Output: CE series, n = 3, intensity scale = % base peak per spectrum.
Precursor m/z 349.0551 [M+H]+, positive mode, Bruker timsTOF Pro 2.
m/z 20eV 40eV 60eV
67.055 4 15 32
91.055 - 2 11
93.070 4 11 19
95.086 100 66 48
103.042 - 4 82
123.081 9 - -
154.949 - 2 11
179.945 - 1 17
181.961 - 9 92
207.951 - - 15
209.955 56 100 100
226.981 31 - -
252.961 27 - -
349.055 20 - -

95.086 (C7H11+) rules the low-energy spectrum, and 209.955 (C8H5BrNO+) rules the high-energy one.
Fragments: 252.961 C9H6BrN2O2+, 226.981 C8H8BrN2O+, 209.955 C8H5BrNO+, 181.961 C7H5BrN+, 179.945 C7H3BrN+, 103.042 C7H5N+, 95.086 C7H11+, 93.070 C7H9+
Formula: C16H17BrN2O2
Smiles: O=C(NCc1nc2cc(Br)ccc2o1)C(C1CC1)C1CC1
